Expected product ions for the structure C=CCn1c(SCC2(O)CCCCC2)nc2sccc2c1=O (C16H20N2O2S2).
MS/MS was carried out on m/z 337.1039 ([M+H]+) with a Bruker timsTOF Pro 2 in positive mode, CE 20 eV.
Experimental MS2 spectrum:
95.086 (15, C7H11+), 225.016 (100, C9H9N2OS2+), 227.012 (10), 319.094 (86, C16H19N2OS2+), 321.090 (11), 337.104 (16, C16H21N2O2S2+)
Collision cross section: 175.7
